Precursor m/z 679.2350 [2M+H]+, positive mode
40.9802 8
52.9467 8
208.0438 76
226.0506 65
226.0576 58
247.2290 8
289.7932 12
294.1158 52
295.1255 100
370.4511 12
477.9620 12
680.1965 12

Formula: C16H21NO5S
Fragments: 294.1158 C15H20NO3S+; 208.0438 C10H10NO2S+
Rdbe: 7
Smiles: CC(C(=O)O)c1cccc(NC(=O)CS(=O)(=O)C2CCCC2)c1
Instrument: Bruker timsTOF Pro 2
Collision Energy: 60 eV
Ccs: 241.6
